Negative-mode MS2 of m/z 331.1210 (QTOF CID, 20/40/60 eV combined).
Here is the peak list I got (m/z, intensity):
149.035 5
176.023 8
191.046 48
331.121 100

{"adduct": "[M-H]-", "formula": "C16H17FN4O3", "rdbe": "10", "groups": "amide, methoxy, aniline nitrogen, pyridine, piperazine, aryl fluoride", "smiles": "COc1cc(=O)[nH]cc1C(=O)N1CCN(c2cncc(F)c2)CC1", "name": "5-[4-(5-fluoropyridin-3-yl)piperazine-1-carbonyl]-4-methoxy-1,2-dihydropyridin-2-one"}
